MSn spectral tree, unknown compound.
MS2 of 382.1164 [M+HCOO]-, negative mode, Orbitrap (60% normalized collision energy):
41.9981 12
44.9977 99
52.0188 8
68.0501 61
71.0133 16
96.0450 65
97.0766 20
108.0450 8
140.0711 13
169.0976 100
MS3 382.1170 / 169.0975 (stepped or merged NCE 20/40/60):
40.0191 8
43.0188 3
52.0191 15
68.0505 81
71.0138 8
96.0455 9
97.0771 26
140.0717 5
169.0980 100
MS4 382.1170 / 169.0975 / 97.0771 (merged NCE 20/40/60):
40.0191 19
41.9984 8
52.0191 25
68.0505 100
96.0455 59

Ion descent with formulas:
C17H21ClN3O5-, minus C9H8ClNO3 gives C8H13N2O2-, minus C3H4O2 gives C5H9N2-
Formula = C16H20ClN3O3
Smiles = CC1OC2(CCN(C(=O)NCc3ccccc3Cl)CC2)NC1=O
